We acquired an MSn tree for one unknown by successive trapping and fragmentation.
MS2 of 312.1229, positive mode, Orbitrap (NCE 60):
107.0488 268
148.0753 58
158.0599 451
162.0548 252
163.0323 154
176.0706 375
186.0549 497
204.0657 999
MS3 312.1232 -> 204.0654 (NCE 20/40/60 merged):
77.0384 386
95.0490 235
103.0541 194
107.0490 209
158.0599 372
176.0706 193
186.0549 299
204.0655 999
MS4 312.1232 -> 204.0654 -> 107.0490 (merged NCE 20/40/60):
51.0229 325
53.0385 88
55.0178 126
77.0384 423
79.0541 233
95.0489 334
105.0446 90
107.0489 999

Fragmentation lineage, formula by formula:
C18H18NO4+ -(C7H8O)-> C11H10NO3+ -(C4H3NO2)-> C7H7O+
Ion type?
[M+H]+
Q: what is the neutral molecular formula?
C18H17NO4
SMILES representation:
C1=CC2CC1C1C(=O)N(c3ccc(OC(C)=O)cc3C)C(=O)C21
Name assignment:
4-(1,3-dioxo-1,3,3a,4,7,7a-hexahydro-2H-4,7-methanoisoindol-2-yl)-3-methylphenyl acetate
